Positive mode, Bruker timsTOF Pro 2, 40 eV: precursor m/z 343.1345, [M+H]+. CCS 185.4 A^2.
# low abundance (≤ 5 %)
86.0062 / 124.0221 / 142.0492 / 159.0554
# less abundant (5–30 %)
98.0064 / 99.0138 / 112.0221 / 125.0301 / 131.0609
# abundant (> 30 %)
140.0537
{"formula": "C16H18N6OS", "smiles": "CCC(C)(NC(=O)Cc1ccc(-n2cnnn2)cc1)c1nccs1"}
